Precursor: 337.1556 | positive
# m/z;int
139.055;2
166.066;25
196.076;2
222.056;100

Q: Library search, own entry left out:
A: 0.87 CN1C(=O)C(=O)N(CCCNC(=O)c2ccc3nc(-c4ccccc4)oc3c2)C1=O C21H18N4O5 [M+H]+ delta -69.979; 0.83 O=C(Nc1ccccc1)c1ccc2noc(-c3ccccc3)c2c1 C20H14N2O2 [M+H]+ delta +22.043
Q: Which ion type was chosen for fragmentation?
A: [M+H]+
Q: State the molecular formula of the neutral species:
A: C20H20N2O3
Q: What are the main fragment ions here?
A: 222.056 C14H8NO2+; 166.066 C12H8N+
Q: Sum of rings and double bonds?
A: 12
Q: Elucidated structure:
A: C1CCOC1(C)CNC(=O)c1ccc2nc(-c3ccccc3)oc2c1
Q: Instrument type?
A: Bruker timsTOF Pro 2
Q: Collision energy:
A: 40 eV
Q: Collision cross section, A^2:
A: 186.4
